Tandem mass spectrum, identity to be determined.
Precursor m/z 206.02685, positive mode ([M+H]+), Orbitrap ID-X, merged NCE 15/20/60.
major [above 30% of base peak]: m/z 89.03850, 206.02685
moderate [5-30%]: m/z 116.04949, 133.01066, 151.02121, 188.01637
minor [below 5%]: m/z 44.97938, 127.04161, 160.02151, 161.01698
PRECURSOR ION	C10H8NO2S+
NEUTRAL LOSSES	H2O (water) to 188.01637, CH2O2 (formic acid (or H2O + CO)) to 160.02151
FORMULA	C10H7NO2S
RDBE	8
GROUPS	carboxylic acid, benzene ring, thiazole
SMILES	O=C(O)c1ncsc1-c1ccccc1
